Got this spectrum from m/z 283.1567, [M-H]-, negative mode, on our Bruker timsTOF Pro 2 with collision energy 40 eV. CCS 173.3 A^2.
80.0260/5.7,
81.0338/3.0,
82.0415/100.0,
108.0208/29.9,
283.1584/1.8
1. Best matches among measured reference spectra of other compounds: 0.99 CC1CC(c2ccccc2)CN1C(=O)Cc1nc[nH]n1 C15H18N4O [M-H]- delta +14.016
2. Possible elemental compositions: C16H20N4O (+0.9 ppm), C9H17FN10 (+6.4 ppm), C11H26FN2O3P (-8.9 ppm); 17 CHNOPSFCl formulas within 10 ppm
3. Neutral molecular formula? C16H20N4O
4. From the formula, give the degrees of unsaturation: 9
5. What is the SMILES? Cc1ccc(C2CC(C)N(C(=O)Cc3nc[nH]n3)C2)cc1
